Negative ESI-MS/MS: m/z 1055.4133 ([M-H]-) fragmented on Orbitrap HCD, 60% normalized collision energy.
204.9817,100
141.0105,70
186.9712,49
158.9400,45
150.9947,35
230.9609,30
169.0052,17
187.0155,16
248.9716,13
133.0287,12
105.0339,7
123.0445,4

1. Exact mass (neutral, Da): 1056.4252
2. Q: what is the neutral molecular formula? C52H74Cl2O18
3. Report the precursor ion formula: C52H73Cl2O18-
4. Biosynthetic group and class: Polyketides; Macrolides
5. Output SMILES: CCc1c(Cl)c(O)c(Cl)c(O)c1C(=O)OC1C(C)OC(OCC2=CC=CCC(O)C(C)=CC(CC)C(OC3OC(C)(C)C(OC(=O)C(C)C)C(O)C3O)C(C)=CC(C)=CCC(C(C)O)OC2=O)C(OC)C1O
6. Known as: Fidaxomicin
